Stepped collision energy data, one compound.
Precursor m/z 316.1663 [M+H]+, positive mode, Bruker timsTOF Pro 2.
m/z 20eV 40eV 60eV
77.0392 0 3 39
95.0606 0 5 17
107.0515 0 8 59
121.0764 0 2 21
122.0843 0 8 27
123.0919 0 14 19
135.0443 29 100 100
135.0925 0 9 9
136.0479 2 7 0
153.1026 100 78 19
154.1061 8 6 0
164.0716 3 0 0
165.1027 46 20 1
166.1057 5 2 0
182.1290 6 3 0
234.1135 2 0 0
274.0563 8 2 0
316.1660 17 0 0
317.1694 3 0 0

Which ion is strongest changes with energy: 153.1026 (C8H13N2O+) at the low end, 135.0443 (C8H7O2+) at the high end.
Fragment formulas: 165.1027 C9H13N2O+, 153.1026 C8H13N2O+, 135.0443 C8H7O2+, 123.0919 C7H11N2+, 122.0843 C7H10N2+, 121.0764 C7H9N2+, 107.0515 C7H7O+, 95.0606 C5H7N2+. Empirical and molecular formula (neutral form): C17H21N3O3. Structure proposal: Cc1ccc(O)c(C(=O)NCC2CCOC2c2ccnn2C)c1.
